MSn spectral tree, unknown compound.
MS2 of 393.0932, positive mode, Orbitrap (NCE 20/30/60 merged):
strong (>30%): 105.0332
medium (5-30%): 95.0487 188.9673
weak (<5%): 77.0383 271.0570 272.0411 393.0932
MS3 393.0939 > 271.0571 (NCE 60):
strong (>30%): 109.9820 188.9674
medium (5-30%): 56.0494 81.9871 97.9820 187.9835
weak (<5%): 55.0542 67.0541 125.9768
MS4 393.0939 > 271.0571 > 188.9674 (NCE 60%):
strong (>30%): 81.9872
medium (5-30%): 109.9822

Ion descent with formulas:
C18H21N2O4S2+ -(C7H6O2)-> C11H15N2O2S2+
{"adduct": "[M+H]+", "formula": "C18H20N2O4S2", "smiles": "CS(=O)(=O)c1csc(C(=O)N2CCC(NC(=O)c3ccccc3)CC2)c1"}
